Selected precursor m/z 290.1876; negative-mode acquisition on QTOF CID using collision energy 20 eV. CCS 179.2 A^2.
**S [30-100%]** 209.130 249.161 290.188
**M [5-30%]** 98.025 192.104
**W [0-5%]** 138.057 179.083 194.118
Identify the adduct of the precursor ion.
[M-H]-
Molecular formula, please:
C16H25N3O2
What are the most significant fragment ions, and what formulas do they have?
249.161 C14H21N2O2-, 209.130 C11H17N2O2-, 194.118 C11H16NO2-, 192.104 C11H14NO2-, 98.025 C4H4NO2-
Fragment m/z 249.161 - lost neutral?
C2H3N
Unsaturation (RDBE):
6
Connectivity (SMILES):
CCC(CC#N)NC(=O)C1CC(=O)N(C2CCCCC2)C1
